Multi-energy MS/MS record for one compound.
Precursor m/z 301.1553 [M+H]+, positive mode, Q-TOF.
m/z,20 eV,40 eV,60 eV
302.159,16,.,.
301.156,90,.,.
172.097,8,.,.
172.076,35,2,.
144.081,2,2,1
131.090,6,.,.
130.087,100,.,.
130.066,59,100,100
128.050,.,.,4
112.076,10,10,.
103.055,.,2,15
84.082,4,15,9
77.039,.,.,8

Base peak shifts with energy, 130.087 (C6H12NO2+) first, then 130.066 (C9H8N+) at the top of the ramp.
formula	C17H20N2O3
smiles	CC1(C(=O)O)CCN(C(=O)CCc2c[nH]c3ccccc23)C1
